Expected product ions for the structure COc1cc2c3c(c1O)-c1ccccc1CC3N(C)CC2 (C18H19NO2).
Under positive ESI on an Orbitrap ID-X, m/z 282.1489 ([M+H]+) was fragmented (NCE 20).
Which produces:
strong (>30%): 251.1068 [C17H15O2+]
medium (5-30%): 219.0807 [C16H11O+] 282.1492 [C18H20NO2+]
